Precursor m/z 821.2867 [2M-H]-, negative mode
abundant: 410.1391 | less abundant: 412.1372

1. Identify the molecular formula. C21H22ClN5O2
2. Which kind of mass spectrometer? Bruker timsTOF Pro 2
3. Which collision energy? 20 eV
4. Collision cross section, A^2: 287.1
